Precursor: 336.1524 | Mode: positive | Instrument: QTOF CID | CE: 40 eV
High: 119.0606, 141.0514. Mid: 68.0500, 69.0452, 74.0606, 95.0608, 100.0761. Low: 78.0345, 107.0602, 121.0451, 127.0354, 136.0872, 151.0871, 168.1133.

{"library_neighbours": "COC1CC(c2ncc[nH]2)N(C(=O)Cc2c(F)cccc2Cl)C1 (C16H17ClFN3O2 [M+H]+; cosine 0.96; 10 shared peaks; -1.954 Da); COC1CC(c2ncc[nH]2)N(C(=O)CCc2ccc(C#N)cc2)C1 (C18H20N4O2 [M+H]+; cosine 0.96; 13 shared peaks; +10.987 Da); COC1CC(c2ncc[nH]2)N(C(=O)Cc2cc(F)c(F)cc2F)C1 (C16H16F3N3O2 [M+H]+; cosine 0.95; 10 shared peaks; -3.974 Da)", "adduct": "[M+H]+", "formula": "C17H19F2N3O2", "smiles": "COC1CC(c2ncc[nH]2)N(C(=O)CCc2cccc(F)c2F)C1"}
